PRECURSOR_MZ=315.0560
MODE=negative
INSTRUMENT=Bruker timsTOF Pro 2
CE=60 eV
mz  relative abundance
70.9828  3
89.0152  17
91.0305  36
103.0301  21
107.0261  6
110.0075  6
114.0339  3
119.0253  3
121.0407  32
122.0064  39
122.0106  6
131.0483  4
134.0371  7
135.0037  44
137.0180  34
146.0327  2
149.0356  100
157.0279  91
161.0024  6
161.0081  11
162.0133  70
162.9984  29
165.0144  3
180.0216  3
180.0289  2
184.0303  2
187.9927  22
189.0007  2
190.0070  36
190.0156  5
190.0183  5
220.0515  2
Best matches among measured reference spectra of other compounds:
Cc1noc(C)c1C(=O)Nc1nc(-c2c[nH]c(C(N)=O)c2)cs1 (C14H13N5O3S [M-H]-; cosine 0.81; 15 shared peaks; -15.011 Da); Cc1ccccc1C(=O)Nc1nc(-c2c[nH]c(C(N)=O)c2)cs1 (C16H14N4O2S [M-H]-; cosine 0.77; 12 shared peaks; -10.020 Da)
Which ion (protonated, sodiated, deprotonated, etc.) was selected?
[M-H]-
Assigned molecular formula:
C14H12N4O3S
Main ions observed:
190.0070 C8H4N3OS-; 187.9927 C8H2N3OS-; 162.9984 C7H3N2OS-; 162.0133 C7H4N3S-; 107.0261 C5H3N2O-; 91.0305 C5H3N2-; 89.0152 C5HN2-
Mass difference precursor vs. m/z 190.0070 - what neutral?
C6H7NO2
What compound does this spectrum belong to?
4-[2-(2-methylfuran-3-amido)-1,3-thiazol-4-yl]-1H-pyrrole-2-carboxamide
Which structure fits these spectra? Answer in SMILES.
Cc1occc1C(=O)Nc1nc(-c2c[nH]c(C(N)=O)c2)cs1
